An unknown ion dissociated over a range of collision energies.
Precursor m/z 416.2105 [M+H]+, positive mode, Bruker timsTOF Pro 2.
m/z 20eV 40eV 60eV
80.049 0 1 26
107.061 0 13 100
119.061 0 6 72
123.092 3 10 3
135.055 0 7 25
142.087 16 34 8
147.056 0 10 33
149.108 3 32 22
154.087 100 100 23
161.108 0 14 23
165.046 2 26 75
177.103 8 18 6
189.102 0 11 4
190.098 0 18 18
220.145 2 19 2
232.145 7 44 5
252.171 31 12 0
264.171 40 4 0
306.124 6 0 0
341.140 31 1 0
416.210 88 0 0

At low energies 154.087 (C8H12NO2+) dominates the spectrum; 107.061 (C6H7N2+) does so at high energies.
formula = C21H26FN5O3
smiles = COCCN1C(=O)CC(CNc2nc3cc(F)ccc3o2)C1c1cnn(C(C)C)c1
